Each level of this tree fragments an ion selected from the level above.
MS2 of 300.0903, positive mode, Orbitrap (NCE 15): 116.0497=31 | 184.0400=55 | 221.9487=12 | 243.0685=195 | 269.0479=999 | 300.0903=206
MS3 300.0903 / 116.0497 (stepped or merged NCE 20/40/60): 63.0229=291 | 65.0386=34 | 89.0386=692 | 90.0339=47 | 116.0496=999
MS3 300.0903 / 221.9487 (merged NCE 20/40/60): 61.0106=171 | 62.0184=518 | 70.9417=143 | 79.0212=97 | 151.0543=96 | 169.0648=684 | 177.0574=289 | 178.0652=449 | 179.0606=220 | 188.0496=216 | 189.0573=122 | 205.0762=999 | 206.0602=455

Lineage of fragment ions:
C16H15ClN3O+, minus C8H9ClN2O gives C8H6N+
1. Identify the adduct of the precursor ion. [M+H]+
2. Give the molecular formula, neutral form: C16H14ClN3O
3. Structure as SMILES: CNC(=O)c1cc(Cl)ccc1NCc1ccc(C#N)cc1
